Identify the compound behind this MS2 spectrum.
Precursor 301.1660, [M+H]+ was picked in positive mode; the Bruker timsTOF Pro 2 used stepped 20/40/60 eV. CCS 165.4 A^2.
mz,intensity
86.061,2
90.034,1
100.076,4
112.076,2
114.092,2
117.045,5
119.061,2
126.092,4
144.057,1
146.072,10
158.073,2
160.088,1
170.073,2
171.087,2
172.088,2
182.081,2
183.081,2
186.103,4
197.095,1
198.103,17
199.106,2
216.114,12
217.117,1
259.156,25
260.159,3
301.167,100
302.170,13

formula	C16H20N4O2
smiles	CC(=O)N1CCOC2CCN(c3nccc(C)c3C#N)CC21
